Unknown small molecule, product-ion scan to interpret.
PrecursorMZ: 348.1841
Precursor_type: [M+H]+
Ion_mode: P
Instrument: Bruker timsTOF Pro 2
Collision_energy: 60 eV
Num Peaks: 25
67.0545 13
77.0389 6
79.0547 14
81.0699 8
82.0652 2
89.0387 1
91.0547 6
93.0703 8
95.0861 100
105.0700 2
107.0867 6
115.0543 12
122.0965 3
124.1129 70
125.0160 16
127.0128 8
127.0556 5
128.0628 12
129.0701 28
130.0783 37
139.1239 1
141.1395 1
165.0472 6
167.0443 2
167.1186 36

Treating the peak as [M+H]+ leaves a neutral of 348.1841 - 1.0073 = 347.1768 Da.
formula_candidates=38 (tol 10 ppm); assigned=C19H26ClN3O; error=+1.1 ppm; rdbe=8
Identify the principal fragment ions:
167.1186 C9H15N2O+, loss of C10H12ClN
130.0783 C10H10+, loss of C9H17ClN3O
129.0701 C10H9+, loss of C9H18ClN3O
124.1129 C8H14N+, loss of C11H13ClN2O
95.0861 C7H11+, loss of C12H16ClN3O
Fragment-to-structure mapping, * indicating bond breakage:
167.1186 *C(=O)NC1CCC2CNCC2C1
130.0783 *c1ccccc1C1CC(*)C1
129.0701 *c1ccccc1C1CC(*)C1
124.1129 *C1CCC2CNCC2C1
Record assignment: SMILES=O=C(NC1CC(c2ccccc2Cl)C1)NC1CCC2CNCC2C1; formula=C19H26ClN3O
